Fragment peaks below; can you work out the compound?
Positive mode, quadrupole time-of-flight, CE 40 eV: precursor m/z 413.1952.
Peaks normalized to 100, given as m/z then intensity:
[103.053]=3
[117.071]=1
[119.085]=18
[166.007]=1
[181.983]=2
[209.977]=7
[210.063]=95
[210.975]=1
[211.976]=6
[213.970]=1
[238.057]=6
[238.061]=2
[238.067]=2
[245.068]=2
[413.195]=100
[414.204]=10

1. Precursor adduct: [M+Na]+
2. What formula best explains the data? C23H26N4O2
3. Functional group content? amide; benzene ring; pyrrolidine; pyrazole
4. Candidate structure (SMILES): CC(NC(=O)c1[nH]nc2ccccc12)C(=O)N1CC(c2ccccc2)C(C)(C)C1
5. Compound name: N-[1-(3,3-dimethyl-4-phenylpyrrolidin-1-yl)-1-oxopropan-2-yl]-2H-indazole-3-carboxamide
